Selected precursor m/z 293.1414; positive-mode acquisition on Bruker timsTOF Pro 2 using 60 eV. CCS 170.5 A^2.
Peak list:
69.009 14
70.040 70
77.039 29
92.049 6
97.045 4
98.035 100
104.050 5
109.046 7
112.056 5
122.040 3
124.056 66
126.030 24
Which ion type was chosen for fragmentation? [M+H]+. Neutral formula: C14H17FN4O2. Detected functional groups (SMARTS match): amide; benzene ring; aryl fluoride. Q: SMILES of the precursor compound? CC(C)(C)n1ncn(CC(=O)Nc2ccccc2F)c1=O.
